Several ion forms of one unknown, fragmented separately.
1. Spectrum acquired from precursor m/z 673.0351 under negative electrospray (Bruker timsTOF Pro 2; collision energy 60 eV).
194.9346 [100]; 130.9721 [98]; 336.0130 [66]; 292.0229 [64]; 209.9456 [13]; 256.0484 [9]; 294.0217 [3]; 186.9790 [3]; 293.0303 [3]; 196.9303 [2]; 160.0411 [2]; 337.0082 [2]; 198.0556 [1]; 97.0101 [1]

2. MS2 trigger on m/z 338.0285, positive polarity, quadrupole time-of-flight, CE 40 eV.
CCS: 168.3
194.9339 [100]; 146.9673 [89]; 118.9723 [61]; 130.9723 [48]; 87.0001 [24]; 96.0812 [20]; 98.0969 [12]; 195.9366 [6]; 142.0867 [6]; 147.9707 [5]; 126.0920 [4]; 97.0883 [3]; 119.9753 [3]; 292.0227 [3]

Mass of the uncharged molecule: 337.0212 from 673.0351 as [2M-H]-; 337.0212 from 338.0285 as [M+H]+.
{"formula": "C12H16ClNO4S2", "fragments": "from the [M+H]+ precursor, 194.9339 C5H4ClO2S2+; 130.9723 C5H4ClS+; 118.9723 C4H4ClS+; 98.0969 C6H12N+; 96.0812 C6H10N+", "smiles": "Clc1sc(S(=O)(=O)N2CCC(C(=O)O)C(C)C2)cc1C"}
